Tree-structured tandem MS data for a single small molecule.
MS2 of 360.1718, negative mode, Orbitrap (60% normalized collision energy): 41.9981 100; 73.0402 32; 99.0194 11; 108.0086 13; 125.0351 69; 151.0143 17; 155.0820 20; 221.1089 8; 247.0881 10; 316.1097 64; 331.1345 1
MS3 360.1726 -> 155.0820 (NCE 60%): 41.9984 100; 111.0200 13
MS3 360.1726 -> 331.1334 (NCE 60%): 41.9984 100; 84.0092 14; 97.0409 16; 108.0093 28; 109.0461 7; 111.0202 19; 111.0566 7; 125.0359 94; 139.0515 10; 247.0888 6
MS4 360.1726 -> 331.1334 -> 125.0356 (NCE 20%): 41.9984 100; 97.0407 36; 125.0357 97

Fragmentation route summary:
C19H23FN3O3- -(C12H12FNO)-> C7H11N2O2-
C19H23FN3O3- -(C2H5)-> C17H18FN3O3- -(C12H13FNO)-> C5H5N2O2-
{"adduct": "[M-H]-", "formula": "C19H24FN3O3", "smiles": "CCC1(CC)NC(=O)N(CC(=O)NC2CCCc3ccc(F)cc32)C1=O"}
